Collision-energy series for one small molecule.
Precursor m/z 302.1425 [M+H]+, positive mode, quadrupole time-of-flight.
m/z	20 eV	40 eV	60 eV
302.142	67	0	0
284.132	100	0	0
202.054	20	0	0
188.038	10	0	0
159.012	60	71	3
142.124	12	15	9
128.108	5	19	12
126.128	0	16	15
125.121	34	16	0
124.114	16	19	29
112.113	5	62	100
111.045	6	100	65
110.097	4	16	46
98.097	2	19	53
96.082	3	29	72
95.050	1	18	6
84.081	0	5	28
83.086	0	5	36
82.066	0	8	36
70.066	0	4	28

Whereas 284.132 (C14H22NO3S+) is the most intense fragment under gentle conditions, 112.113 (C7H14N+) prevails under harsh ones.
fragments: 284.132 C14H22NO3S+, 202.054 C8H12NO3S+, 159.012 C6H7O3S+, 142.124 C8H16NO+, 128.108 C7H14NO+, 126.128 C8H16N+, 125.121 C8H15N+, 124.114 C8H14N+
formula: C14H23NO4S
smiles: Cc1cc(S(=O)(=O)N2CCCC(CCO)CC2)c(C)o1
name: 2-{1-[(2,5-dimethylfuran-3-yl)sulfonyl]azepan-4-yl}ethan-1-ol
